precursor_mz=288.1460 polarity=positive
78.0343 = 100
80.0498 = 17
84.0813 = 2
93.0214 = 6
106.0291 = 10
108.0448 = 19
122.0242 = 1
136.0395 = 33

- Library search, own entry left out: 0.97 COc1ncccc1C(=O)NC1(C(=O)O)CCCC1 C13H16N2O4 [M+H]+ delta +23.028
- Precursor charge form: [M+H]+
- Which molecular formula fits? C14H17N5O2
- What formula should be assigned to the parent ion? C14H18N5O2+
- Give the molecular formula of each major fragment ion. 136.0395 C7H6NO2+; 108.0448 C6H6NO+; 106.0291 C6H4NO+; 80.0498 C5H6N+; 78.0343 C5H4N+
- Annotated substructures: amide; methoxy; pyridine; piperidine
- Annotation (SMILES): c1cnc(OC)c(C(=O)N2CCCCC2c2nc[nH]n2)c1
- Proposed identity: 2-methoxy-3-[2-(1H-1,2,4-triazol-3-yl)piperidine-1-carbonyl]pyridine
- Instrument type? Bruker timsTOF Pro 2
- Collision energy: 60 eV
- Collision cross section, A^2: 163.7
